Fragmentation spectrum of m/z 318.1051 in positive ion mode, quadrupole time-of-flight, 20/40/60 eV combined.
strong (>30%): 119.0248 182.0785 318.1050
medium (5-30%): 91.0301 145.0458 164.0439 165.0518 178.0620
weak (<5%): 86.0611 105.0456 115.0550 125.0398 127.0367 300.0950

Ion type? [M+H]+
Which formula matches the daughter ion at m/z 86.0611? C4H8NO+
Give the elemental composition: C16H13F2N3O2
Deduced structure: N#Cc1cc(C(=O)N2CC(O)CC2c2ccc(F)c(F)c2)c[nH]1
